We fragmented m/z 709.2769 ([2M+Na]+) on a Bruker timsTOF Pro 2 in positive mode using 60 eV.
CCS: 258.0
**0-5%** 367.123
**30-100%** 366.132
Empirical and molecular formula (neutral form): C20H17N5O
